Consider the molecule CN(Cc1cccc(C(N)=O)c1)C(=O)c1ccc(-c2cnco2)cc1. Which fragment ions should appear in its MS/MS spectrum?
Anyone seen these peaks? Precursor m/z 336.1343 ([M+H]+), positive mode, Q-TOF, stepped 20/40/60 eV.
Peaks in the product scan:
**above 30% of base peak** 134.0605 172.0398 319.1082
**5-30%** 77.0385 79.0542 89.0387 91.0545 106.0656 116.0502 119.0494 144.0447
**below 5%** 117.0339 135.0447 185.0712 336.1340
